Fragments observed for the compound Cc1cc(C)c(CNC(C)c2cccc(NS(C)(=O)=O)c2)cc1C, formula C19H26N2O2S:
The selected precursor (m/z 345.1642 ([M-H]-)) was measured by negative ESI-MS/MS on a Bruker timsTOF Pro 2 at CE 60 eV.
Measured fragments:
196.0442 : 100 [C9H10NO2S-]
197.0412 : 45
118.0663 : 40 [C8H8N-]
118.0534 : 40
119.0604 : 31
76.9713 : 23 [CHO2S-]
133.0774 : 17 [C8H9N2-]
117.0581 : 15 [C8H7N-]
Ion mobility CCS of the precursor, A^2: 191.2
